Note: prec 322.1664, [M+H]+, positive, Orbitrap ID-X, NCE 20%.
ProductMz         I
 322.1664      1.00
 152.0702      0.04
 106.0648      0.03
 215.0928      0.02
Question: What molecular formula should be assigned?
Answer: C18H19N5O
Question: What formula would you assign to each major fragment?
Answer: 106.0648 C7H8N+
Question: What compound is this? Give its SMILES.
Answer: Cn1c(C)nnc1-c1cccc(NC(=O)c2ncccc2CC)c1
